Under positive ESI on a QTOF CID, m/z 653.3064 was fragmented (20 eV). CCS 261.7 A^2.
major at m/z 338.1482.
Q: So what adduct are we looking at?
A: [2M+Na]+
Q: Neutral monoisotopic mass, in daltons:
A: 315.1583
Q: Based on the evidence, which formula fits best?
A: C17H21N3O3
